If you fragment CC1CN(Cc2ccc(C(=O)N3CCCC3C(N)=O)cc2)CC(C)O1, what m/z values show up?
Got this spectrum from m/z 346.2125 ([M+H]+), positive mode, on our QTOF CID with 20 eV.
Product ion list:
peak_mz | 187.0998 | 203.1186 | 231.1135 | 232.1320 | 301.1919 | 329.1870 | 346.2132
norm. int. | 0.04 | 0.04 | 0.48 | 0.52 | 0.28 | 0.13 | 1.00
label | C12H13NO+ | C12H15N2O+ | C13H15N2O2+ | C14H18NO2+ | C18H25N2O2+ | C19H25N2O3+ | C19H28N3O3+
